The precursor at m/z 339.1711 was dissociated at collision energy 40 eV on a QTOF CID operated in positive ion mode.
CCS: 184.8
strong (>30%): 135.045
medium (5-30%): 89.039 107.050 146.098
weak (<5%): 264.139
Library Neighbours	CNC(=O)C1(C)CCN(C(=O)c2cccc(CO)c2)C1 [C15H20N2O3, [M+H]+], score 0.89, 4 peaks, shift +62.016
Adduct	[M+H]+
Neutral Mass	338.1630
Candidate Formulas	C20H22N2O3 (+2.3 ppm), C19H27ClO3 (-3.1 ppm), C14H23N6O2P (+5.4 ppm), C15H28F2N2S2 (-7.0 ppm), C13H27FN4OS2 (+8.3 ppm); 45 CHNOPSFCl formulas within 10 ppm
Formula	C20H22N2O3
Precursor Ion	C20H23N2O3+
Groups	amide, lactam, alcohol, benzene ring
Smiles	CN(C(=O)c1cccc(CO)c1)C1CCCN(c2ccccc2)C1=O
